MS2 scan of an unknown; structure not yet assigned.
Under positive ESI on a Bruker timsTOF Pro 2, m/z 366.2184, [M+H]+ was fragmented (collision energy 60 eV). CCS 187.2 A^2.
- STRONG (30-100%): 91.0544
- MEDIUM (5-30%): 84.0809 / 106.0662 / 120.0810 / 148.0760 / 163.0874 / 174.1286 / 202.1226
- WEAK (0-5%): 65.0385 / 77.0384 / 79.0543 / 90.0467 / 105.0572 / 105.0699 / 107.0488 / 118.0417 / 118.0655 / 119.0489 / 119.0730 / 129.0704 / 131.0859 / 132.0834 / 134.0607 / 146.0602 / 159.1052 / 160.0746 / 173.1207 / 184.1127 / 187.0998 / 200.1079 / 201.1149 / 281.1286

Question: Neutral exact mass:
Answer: 365.2103
Question: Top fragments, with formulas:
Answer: 202.1226 C13H16NO+; 174.1286 C12H16N+; 163.0874 C9H11N2O+; 148.0760 C9H10NO+; 120.0810 C8H10N+; 106.0662 C7H8N+; 91.0544 C7H7+; 84.0809 C5H10N+
Question: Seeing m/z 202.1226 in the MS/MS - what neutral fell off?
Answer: C9H12N2O
Question: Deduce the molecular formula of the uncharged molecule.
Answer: C22H27N3O2
Question: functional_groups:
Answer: amide; aniline nitrogen; benzene ring; piperidine
Question: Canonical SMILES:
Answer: CN(C)c1cccc(C(=O)NCc2ccc(C(=O)N3CCCCC3)cc2)c1
Question: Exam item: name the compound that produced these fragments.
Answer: 3-(dimethylamino)-N-{[4-(piperidine-1-carbonyl)phenyl]methyl}benzamide
